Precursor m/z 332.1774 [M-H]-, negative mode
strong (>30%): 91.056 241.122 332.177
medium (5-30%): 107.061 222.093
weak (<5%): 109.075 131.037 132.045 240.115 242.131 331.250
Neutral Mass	333.1841
Formula	C21H23N3O
Smiles	N#CC1CCN(C(=O)NC(Cc2ccccc2)c2ccccc2)CC1
Instrument	Bruker timsTOF Pro 2
Collision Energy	20/40/60 eV combined
Ccs	185.2
